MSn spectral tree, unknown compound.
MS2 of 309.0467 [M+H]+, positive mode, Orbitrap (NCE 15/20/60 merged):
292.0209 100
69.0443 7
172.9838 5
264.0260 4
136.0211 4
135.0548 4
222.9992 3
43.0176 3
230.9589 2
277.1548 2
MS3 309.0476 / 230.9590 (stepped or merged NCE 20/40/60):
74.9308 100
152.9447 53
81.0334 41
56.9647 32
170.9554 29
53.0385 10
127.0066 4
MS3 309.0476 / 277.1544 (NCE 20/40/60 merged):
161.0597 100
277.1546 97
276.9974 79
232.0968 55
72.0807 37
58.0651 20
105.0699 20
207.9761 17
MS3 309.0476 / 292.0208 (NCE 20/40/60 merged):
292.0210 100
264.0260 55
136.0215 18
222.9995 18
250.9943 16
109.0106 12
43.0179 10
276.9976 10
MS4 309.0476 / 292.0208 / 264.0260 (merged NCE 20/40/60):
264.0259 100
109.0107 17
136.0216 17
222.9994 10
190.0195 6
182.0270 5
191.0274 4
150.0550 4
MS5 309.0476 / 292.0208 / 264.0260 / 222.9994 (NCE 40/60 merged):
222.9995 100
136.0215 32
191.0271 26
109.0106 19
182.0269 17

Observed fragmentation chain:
C12H13N4O2S2+, minus H3N gives C12H10N3O2S2+, minus CO gives C11H10N3OS2+, minus C2H3N gives C9H7N2OS2+
FORMULA: C12H12N4O2S2
SMILES: Cc1nnc(SCC(=O)Nc2oc(C)c(C)c2C#N)s1
